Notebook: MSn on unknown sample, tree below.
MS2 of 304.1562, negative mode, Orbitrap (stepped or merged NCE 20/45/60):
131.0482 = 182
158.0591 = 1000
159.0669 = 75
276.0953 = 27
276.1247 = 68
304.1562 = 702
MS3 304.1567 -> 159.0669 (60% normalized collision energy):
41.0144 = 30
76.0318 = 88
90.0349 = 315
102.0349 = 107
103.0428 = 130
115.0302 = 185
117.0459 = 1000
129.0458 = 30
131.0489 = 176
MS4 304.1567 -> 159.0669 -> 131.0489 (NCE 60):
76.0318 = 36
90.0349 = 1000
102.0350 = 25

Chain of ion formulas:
C18H18N5- -(C10H11N)-> C8H7N4- -(CH2N)-> C7H5N3-
Question: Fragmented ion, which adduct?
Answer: [M-H]-
Question: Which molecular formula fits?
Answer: C18H19N5
Question: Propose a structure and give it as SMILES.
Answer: c1cc(NCc2ccc(C3CCC3)nc2)cc(-c2ncn[nH]2)c1
